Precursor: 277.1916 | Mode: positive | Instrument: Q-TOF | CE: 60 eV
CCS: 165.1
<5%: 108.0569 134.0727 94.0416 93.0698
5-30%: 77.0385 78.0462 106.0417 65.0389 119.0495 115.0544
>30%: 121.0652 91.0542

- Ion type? [M+H]+
- Candidate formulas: C16H24N2O2 (+2.0 ppm), C14H29O3P (-4.0 ppm), C9H21FN8O (+7.6 ppm); 7 CHNOPSFCl formulas within 10 ppm
- Predicted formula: C16H24N2O2
- Peak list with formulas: 121.0652 C8H9O+; 119.0495 C8H7O+; 115.0544 C9H7+; 106.0417 C7H6O+; 91.0542 C7H7+; 78.0462 C6H6+; 77.0385 C6H5+; 65.0389 C5H5+
- Diagnostic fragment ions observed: 91.0542 = benzyl/tropylium; 77.0385 = phenyl
- Connectivity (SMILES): COc1cccc(CC(C)NC(=O)NC2CC(C)C2)c1
